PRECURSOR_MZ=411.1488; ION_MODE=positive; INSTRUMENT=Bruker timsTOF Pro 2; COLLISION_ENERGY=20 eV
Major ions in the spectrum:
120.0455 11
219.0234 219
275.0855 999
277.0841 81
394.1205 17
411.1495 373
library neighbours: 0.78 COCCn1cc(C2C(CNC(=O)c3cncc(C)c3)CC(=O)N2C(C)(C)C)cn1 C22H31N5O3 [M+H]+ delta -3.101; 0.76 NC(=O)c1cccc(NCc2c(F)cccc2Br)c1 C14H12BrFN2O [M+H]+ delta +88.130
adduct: [M+H]+
formula: C21H22N4O3S
fragments: 275.0855 C14H15N2O2S+
smiles: CC(C)Cn1c(SCC(=O)Nc2ccc(C(N)=O)cc2)nc2ccccc2c1=O
name: 4-(2-{[3-(2-methylpropyl)-4-oxo-3,4-dihydroquinazolin-2-yl]sulfanyl}acetamido)benzamide
